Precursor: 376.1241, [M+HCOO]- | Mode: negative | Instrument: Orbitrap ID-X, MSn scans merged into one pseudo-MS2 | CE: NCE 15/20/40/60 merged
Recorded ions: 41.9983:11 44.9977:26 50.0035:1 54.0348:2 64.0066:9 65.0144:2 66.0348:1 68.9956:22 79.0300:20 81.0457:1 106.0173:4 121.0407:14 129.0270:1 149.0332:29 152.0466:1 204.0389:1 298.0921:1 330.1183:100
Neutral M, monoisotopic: 331.1256
Neutral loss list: CH2O2 (formic acid from the adduct) to 330.1183
Q: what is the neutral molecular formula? C13H16F3N5O2
Compound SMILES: COC(C(=O)NCc1cc(C(F)(F)F)nn1C)c1cnn(C)c1
